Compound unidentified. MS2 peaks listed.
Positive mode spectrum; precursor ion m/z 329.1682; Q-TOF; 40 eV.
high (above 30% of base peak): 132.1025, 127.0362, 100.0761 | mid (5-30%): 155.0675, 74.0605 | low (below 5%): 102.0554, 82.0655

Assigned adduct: [M+H]+. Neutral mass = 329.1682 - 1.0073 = 328.1609 Da.
formula_candidates=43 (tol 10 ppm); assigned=C16H22F2N2O3; error=+3.3 ppm; rdbe=6
Assigned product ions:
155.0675 C9H9F2+, loss of C7H14N2O3
132.1025 C6H14NO2+, loss of C10H9F2NO
127.0362 C7H5F2+, loss of C9H18N2O3
100.0761 C5H10NO+, loss of C11H13F2NO2; methylene-morpholinium
74.0605 C3H8NO+, loss of C13H15F2NO2
Candidate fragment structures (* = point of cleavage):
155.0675 *C(CC)c1ccc(F)cc1F
132.1025 *N1CCOC(COC)C1
127.0362 *C(*)c1ccc(F)cc1F
100.0761 *CC1CN(*)CCO1
It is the C16H22F2N2O3 compound drawn as CCC(NC(=O)N1CCOC(COC)C1)c1ccc(F)cc1F.
No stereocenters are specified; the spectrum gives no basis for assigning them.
